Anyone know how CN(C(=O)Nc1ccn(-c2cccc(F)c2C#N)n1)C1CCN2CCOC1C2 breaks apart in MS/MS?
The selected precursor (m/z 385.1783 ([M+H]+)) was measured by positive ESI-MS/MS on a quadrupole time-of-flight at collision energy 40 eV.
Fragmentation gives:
229.0526:100
126.0923:88
157.1346:56
203.0735:40
129.1029:10
85.0526:8
86.0602:8
72.0448:8
CCS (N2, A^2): 188.9
